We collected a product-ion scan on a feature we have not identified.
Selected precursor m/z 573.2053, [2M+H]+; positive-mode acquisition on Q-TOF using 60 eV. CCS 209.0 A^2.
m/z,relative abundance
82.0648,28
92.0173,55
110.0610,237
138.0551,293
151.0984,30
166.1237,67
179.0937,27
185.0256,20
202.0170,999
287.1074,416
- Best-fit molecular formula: C12H18N2O4S
- What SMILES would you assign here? C=C(C)CN(C)C(=O)c1ccc(S(=O)(=O)N(C)C)o1
